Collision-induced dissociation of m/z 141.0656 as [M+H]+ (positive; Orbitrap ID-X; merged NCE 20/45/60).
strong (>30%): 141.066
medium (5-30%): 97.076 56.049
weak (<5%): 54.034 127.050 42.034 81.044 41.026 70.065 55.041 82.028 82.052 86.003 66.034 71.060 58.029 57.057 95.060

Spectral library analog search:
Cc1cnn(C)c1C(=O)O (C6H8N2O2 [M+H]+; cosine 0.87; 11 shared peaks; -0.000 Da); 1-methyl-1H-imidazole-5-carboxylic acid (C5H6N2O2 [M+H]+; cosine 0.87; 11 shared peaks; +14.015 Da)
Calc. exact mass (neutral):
140.0586
Which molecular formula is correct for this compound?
C6H8N2O2
Peak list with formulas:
127.050 C5H7N2O2+; 97.076 C5H9N2+
How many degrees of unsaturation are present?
4
What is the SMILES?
Cc1ncc(C(=O)O)n1C
